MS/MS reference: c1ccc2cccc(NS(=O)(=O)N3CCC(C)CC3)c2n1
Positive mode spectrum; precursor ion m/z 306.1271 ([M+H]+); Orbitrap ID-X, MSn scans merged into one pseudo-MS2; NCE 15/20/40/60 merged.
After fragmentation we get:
55.054 (13) = C4H7+
89.038 (4)
100.112 (100) = C6H14N+
116.049 (8)
134.060 (8)
141.070 (2)
142.078 (2)
143.060 (33) = C9H7N2+
205.041 (6)
207.022 (9) = C9H7N2O2S+
306.128 (4) = C15H20N3O2S+
